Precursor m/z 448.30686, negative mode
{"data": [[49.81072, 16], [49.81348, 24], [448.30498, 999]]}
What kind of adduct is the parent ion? [M-H]-
Molecular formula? C26H43NO5
Assign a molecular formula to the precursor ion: C26H42NO5-
Instrument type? Orbitrap ID-X
CE: NCE 20
